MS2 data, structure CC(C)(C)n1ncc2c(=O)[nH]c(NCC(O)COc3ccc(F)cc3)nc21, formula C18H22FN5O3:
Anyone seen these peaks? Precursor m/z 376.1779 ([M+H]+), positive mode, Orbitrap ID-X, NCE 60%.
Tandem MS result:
intense [> 30 %]: 135.0302 / 164.0569 / 165.0648 / 176.0569 / 190.0725
moderate [5–30 %]: 97.0449 / 103.0542 / 110.0349 / 123.0605 / 136.0143 / 136.0381 / 140.0456 / 152.0568 / 153.0407 / 192.0881 / 208.0833
